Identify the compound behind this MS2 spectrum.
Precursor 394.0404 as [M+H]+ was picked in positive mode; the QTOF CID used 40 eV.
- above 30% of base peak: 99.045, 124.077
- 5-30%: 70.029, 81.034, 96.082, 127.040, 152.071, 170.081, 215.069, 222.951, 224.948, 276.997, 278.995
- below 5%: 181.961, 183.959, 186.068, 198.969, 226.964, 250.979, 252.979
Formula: C16H16BrN3O4
Rdbe: 10
Smiles: CC(NC(=O)C1(C(=O)O)CCC1)c1nc(-c2ccc(Br)cc2)no1
